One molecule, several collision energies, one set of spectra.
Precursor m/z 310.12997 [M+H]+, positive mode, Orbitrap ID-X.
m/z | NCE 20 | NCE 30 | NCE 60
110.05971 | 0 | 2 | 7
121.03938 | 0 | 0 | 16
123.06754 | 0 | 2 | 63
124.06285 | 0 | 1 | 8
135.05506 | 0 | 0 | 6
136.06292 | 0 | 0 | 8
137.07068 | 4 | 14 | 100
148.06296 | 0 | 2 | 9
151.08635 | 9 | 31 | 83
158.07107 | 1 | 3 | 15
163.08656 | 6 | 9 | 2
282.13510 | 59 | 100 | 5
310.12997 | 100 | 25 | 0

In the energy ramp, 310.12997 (C16H16N5O2+) starts as the base peak and 137.07068 (C7H9N2O+) ends as it.
FORMULA: C16H15N5O2
SMILES: COc1cc(N2CCN(c3ccc(C#N)cn3)CC2=O)ccn1
